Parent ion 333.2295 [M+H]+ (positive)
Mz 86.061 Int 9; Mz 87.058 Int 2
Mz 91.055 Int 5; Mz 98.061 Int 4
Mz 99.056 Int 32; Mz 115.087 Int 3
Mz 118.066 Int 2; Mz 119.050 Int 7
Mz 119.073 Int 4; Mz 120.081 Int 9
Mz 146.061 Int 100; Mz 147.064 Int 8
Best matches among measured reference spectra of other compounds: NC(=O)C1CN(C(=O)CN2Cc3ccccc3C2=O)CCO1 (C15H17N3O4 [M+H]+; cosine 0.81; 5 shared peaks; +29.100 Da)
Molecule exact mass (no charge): 332.2212
Which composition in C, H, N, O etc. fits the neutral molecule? C18H28N4O2
Major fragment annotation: 146.061 C9H8NO+, 120.081 C8H10N+, 99.056 C4H7N2O+
Notable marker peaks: 91.055 = benzyl/tropylium
SMILES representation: CCN(CC)Cc1ccc(CNC(=O)N2CCNC(=O)CC2)cc1
MS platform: Bruker timsTOF Pro 2
Energy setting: 40 eV
Collision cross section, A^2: 173.0
